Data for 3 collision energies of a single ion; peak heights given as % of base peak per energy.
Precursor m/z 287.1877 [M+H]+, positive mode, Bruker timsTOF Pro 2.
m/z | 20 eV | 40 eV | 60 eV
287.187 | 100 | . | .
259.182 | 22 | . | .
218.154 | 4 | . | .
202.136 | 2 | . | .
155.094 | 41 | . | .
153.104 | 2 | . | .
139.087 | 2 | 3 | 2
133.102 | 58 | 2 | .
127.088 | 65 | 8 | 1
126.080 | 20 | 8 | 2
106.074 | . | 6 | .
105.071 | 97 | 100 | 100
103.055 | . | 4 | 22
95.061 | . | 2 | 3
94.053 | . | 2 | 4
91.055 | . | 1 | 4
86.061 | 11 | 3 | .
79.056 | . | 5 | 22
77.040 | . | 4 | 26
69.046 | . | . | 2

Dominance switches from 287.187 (C16H23N4O+) to 105.071 (C8H9+) across the collision energy range.
FRAGMENTS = 155.094 C6H11N4O+, 133.102 C10H13+, 105.071 C8H9+, 103.055 C8H7+, 86.061 C4H8NO+, 79.056 C6H7+, 77.040 C6H5+
FORMULA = C16H22N4O
SMILES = c1cnnn1C1COCC1NC(C)Cc1cccc(C)c1
